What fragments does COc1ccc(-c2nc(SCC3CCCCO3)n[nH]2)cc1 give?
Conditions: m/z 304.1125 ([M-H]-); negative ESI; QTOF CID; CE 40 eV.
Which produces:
> [118.030] 1000
> [130.030] 101
> [162.002] 587
> [177.026] 67
> [191.016] 137
> [205.031] 121
> [206.039] 84
> [289.091] 175
CCS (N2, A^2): 179.4
